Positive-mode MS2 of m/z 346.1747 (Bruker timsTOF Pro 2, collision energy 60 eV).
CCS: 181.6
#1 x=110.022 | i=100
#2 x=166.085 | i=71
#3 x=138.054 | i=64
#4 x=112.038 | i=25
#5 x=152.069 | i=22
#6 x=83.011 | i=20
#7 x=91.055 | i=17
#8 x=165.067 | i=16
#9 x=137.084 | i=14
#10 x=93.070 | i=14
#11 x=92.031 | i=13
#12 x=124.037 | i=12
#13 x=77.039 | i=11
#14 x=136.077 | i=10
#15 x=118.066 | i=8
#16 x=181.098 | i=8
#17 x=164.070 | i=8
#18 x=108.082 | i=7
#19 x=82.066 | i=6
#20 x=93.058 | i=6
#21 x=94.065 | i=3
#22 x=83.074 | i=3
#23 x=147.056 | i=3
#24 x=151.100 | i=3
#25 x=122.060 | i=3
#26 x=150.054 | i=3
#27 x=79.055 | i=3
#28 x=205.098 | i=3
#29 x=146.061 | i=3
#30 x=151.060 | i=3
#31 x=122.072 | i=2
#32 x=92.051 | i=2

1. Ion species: [M+H]+
2. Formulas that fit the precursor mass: C9H22F3N9S (+0.9 ppm), C16H22F3N3O2 (+2.9 ppm), C11H23ClF3N7 (+5.4 ppm), C18H29ClFNS (-5.5 ppm); 47 CHNOPSFCl formulas within 10 ppm
3. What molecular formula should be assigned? C16H22F3N3O2
4. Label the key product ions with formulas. 166.085 C7H11F3N+; 152.069 C6H9F3N+; 138.054 C5H7F3N+; 112.038 C3H5F3N+; 110.022 C3H3F3N+
5. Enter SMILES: C(F)(F)(F)CN1CCCC(NC(=O)c2cc(O)nc(C(C)C)c2)C1
